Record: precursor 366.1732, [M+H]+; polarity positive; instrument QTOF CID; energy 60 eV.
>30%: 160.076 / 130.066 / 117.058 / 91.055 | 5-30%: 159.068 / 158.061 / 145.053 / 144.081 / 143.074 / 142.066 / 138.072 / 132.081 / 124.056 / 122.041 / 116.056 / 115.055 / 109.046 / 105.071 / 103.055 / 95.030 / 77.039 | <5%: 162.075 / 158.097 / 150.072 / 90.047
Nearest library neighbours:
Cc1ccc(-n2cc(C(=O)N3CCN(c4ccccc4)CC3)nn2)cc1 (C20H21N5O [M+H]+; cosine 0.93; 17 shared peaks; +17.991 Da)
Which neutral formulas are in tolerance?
C17H21F2N5O2 (-1.1 ppm), C20H20FN5O (+2.0 ppm), C14H27F4NO3S (+3.1 ppm), C14H25ClFN5O3 (+8.0 ppm); 59 CHNOPSFCl formulas within 10 ppm
Top-ranked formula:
C20H20FN5O
Product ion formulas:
144.081 C10H10N+, 138.072 C8H9FN+, 122.041 C7H5FN+, 103.055 C8H7+, 77.039 C6H5+
Structure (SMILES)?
Cc1ccc(-n2cc(C(=O)N3CCN(c4ccccc4F)CC3)nn2)cc1
